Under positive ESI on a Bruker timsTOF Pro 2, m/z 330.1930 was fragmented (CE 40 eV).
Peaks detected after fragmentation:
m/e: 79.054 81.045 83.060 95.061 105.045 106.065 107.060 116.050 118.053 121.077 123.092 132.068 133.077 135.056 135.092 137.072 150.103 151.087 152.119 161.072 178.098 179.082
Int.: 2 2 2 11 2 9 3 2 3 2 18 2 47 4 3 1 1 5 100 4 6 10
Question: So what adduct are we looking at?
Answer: [M+H]+
Question: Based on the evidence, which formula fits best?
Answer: C17H23N5O2
Question: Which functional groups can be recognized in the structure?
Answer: amide; piperidine; imidazole; pyrazole
Question: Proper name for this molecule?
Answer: 3-(1H-imidazol-2-yl)-1-[3-(oxan-4-yl)-1H-pyrazole-4-carbonyl]piperidine
Question: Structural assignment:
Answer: O=C(c1c[nH]nc1C1CCOCC1)N1CCCC(c2ncc[nH]2)C1
